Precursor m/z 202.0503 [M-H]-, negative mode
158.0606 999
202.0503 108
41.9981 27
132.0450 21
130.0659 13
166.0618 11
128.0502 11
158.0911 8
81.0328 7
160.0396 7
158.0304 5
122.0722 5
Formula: C11H9NO3
Fragments: 158.0606 C10H8NO-
Groups: carboxylic acid; benzene ring; pyridine
Smiles: O=C(O)Cn1ccc2ccccc2c1=O
Name: 2-(1-OXOISOQUINOLIN-2(1H)-YL)ACETIC ACID
Instrument: Orbitrap ID-X
Collision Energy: merged NCE 15/20/60
